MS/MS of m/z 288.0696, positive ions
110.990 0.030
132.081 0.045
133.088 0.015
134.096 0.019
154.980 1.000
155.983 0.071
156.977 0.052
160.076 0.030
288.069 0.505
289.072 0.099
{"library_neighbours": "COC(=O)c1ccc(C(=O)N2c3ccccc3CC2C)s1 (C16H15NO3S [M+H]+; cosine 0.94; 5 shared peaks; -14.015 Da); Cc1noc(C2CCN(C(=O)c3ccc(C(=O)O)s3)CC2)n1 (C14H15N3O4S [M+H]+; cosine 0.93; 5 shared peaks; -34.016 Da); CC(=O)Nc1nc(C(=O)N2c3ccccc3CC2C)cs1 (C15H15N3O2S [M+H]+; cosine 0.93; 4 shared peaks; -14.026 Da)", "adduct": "[M+H]+", "candidate_formulas": "C10H16F3NOS2 (-0.8 ppm), C9H12F3NO6 (+2.3 ppm), C15H13NO3S (+2.5 ppm), C10H14ClN5OS (+5.5 ppm), C8H16ClFN3O3P (+7.5 ppm); 34 CHNOPSFCl formulas within 10 ppm", "formula": "C15H13NO3S", "fragments": "154.980 C6H3O3S+; 132.081 C9H10N+; 110.990 C5H3OS+", "smiles": "Cc1cccc2c1N(C(=O)c1ccc(C(=O)O)s1)CC2", "instrument": "Bruker timsTOF Pro 2", "collision_energy": "20 eV", "ccs": "163.0"}
